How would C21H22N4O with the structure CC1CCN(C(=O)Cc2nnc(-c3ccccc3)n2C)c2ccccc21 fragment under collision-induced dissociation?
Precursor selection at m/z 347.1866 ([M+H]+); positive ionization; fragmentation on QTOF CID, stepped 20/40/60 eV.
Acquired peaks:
118.0663 | 13; 128.0505 | 3; 132.0821 | 2; 146.0613 | 2; 172.0882 | 27; 174.0935 | 7; 200.0834 | 54; 347.1886 | 100
Collision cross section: 189.0
